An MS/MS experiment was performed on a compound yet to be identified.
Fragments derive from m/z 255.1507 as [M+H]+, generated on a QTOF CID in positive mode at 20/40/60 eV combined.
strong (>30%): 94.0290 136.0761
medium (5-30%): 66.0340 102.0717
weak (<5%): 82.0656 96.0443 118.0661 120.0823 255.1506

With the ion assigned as [M+H]+, the free molecule has mass 255.1507 - 1.0073 = 254.1434.
10 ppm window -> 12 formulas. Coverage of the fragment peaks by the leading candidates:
C6H19FN8S -1.3 ppm, 63%
C13H19FN2O2 +1.4 ppm, 100%
C8H20ClFN6 +4.8 ppm, 94%
C16H18N2O +5.9 ppm, 96%
C13H22N2OS -7.3 ppm, 96%
Assigning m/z 102.0717 as C5H9FN+ works for C13H19FN2O2; the same peak has no subformula in C16H18N2O.
The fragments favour C13H19FN2O2 (+1.4 ppm; RDBE 5).
Explaining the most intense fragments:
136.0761 C8H10NO+, loss of C5H10FNO
102.0717 C5H9FN+, loss of C8H11NO2
94.0290 C5H4NO+, loss of C8H16FNO
66.0340 C4H4N+, loss of C9H16FNO2
Fragment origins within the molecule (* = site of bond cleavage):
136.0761 *C(=O)c1cccn1C(C)C
102.0717 *CC1CC(F)CN1*
94.0290 *C(=O)c1cccn1*
66.0340 *c1cccn1*
ID: CC(C)n1cccc1C(=O)N1CC(F)CC1CO  FORMULA: C13H19FN2O2
Stereoisomers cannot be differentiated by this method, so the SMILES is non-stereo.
